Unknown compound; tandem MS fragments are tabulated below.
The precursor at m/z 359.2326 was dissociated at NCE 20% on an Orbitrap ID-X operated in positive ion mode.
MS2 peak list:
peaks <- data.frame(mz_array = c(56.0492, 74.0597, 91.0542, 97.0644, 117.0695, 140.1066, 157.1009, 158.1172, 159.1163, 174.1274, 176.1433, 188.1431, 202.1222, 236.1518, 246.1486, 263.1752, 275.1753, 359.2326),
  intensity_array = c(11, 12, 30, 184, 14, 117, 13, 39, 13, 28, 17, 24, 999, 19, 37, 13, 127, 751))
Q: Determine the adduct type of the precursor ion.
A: [M+H]+
Q: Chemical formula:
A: C21H30N2O3
Q: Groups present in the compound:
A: urea, benzene ring, piperidine, morpholine
Q: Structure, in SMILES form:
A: c1ccc(CC2CCN(C(=O)N3CCOC4(CCCOC4)C3)CC2)cc1
